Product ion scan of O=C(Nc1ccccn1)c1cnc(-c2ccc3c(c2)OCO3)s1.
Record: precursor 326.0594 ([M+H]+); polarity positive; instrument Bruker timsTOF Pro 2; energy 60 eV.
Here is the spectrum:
strong (>30%): 146.024 147.032 204.012 [C10H6NO2S+]
medium (5-30%): 78.034 [C5H4N+] 148.022 [C8H6NS+]
weak (<5%): 121.029 [C7H5O2+] 160.040 174.001 [C9H4NOS+] 176.017 [C9H6NOS+] 177.001
